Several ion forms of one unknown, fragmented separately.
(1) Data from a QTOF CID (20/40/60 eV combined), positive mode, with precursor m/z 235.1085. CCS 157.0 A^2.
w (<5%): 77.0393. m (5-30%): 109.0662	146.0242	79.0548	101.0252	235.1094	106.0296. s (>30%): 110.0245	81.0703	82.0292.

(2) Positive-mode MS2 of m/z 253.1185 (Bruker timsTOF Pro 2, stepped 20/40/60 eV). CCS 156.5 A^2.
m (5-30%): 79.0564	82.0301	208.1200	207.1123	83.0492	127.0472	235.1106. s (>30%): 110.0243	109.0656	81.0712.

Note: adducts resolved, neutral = 252.1118 from 235.1085 as [M+H-H2O]+; 252.1112 from 253.1185 as [M+H]+.
formula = C12H16N2O4
fragments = from the [M+H-H2O]+ precursor, 146.0242 C8H4NO2+, 110.0245 C5H4NO2+, 109.0662 C7H9O+, 82.0292 C4H4NO+, 81.0703 C6H9+
smiles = Cc1ncoc1C(=O)NCC(CC1CC1)C(=O)O
